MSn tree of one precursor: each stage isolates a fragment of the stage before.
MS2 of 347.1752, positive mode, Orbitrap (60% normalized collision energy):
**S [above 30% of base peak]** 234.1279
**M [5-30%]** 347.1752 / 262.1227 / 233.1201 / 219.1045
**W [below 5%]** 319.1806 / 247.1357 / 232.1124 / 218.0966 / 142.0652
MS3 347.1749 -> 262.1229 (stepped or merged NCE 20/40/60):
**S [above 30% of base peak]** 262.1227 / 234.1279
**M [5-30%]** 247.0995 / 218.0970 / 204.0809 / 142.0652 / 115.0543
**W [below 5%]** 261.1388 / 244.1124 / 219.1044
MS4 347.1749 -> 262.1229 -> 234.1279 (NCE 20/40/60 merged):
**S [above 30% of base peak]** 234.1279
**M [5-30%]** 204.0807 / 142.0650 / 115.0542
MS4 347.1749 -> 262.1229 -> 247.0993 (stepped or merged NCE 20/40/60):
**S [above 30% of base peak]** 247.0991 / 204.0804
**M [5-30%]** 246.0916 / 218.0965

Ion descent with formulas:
C22H23N2O2+ -(C4H7NO)-> C18H16NO+ -(CO)-> C17H16N+
C22H23N2O2+ -(C4H7NO)-> C18H16NO+ -(CH3)-> C17H13NO+
Q: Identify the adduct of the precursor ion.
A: [M+H]+
Q: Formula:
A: C22H22N2O2
Q: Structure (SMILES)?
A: c1(-c2ccc(C)cc2)cc(C(=O)N2CCOCC2)c2cccc(C)c2n1
Q: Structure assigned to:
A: 8-methyl-2-(4-methylphenyl)-4-(4-morpholinylcarbonyl)quinoline
